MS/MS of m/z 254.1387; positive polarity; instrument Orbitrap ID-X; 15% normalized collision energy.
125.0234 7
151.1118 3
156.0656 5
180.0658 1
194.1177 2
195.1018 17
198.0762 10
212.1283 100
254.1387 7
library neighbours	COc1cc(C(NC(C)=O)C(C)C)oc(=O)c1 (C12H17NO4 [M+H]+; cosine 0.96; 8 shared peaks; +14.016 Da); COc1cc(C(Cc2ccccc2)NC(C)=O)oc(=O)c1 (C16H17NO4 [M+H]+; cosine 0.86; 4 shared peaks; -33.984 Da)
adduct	[M+H]+
formula	C13H19NO4
neutral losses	C2H2O (ketene) to 212.1283
class	Pyrans / Pyranones and derivatives
groups	amide; methoxy
smiles	c1(OC)cc(C(NC(C)=O)C(C)CC)oc(=O)c1
name	Campyrone A
reported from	Aspergillus niger
